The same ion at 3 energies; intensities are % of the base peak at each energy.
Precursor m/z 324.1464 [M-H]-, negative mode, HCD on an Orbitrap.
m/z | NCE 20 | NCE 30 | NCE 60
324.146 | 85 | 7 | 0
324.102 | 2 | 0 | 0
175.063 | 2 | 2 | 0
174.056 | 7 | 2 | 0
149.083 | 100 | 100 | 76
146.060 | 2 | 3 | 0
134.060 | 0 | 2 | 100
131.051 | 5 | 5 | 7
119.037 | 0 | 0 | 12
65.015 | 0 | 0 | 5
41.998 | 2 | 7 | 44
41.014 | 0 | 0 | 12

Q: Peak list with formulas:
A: 149.083 C7H9N4-, 119.037 C5H3N4-, 41.998 CNO-
Q: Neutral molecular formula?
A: C17H19N5O2
Q: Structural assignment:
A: c1ccc(O)c2c1CCC2C(=O)Nc1[nH]nc2c1c(CC)nn2C
